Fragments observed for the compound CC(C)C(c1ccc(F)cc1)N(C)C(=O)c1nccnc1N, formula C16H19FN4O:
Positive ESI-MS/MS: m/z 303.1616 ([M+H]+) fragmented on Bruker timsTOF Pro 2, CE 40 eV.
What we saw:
# abundant (30-100%)
109.0451; 94.0402
# less abundant (5-30%)
122.0351; 135.0666; 123.0609
# low abundance (0-5%)
151.0920; 153.0773
Collision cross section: 177.2
